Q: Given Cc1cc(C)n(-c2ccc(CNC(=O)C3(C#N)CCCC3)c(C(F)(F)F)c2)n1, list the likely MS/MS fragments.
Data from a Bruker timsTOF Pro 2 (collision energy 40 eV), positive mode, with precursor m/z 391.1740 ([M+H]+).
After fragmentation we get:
x=94.0653 y=22 (C6H8N+)
x=185.0575 y=23
x=230.1091 y=44 (C13H13FN3+)
x=241.0947 y=68 (C12H12F3N2+)
x=253.0953 y=999 (C13H12F3N2+)
x=391.1745 y=74 (C20H22F3N4O+)
Ion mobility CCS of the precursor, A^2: 185.4
